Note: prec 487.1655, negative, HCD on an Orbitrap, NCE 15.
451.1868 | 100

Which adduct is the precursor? [M+Cl]-. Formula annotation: C26H24N6O2. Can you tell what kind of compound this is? Benzodiazines. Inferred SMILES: CC(C)NC(=O)COc1cccc(-c2nc(Nc3ccc4[nH]ncc4c3)c3ccccc3n2)c1.
